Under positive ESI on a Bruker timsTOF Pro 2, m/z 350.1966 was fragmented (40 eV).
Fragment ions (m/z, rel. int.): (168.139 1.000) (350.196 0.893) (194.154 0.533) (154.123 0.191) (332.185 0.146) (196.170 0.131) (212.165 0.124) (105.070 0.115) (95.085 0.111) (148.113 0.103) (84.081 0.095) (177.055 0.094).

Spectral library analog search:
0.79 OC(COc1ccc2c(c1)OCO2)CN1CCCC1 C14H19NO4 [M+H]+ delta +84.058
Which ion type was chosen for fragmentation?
[M+H]+
Molecular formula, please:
C19H27NO5
PRECURSOR_FORMULA:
C19H28NO5+
Anyone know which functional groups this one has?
carboxylic acid; alcohol; tertiary amine; benzene ring; pyrrolidine
Canonical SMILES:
CC1CC2(CCOCC2)CN1CC(O)COc1ccc(C(=O)O)cc1
